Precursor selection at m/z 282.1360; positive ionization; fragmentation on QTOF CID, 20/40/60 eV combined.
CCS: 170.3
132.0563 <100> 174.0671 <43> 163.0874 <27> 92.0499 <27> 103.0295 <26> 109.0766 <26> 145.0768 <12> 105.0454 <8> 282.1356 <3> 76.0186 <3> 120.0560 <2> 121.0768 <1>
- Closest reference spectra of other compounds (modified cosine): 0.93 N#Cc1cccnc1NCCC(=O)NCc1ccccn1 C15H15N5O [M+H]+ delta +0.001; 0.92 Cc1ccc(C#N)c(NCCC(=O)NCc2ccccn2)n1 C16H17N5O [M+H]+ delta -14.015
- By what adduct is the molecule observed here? [M+H]+
- Which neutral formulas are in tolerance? C11H23NO5S (-3.5 ppm), C15H15N5O (+3.8 ppm), C11H20FNO6 (+4.5 ppm); 19 CHNOPSFCl formulas within 10 ppm
- Formula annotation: C15H15N5O
- Top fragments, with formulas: 174.0671 C9H8N3O+, 163.0874 C9H11N2O+, 132.0563 C7H6N3+, 103.0295 C6H3N2+, 92.0499 C6H6N+
- Structural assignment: N#Cc1ccc(NCCC(=O)NCc2ccccn2)nc1
